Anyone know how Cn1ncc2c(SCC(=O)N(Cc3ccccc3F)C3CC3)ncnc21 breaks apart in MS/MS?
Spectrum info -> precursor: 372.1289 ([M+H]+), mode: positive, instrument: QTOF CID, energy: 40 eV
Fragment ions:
109.0456 111, 133.0518 94, 179.0395 1000, 181.0355 55, 207.0341 533, 209.0300 33
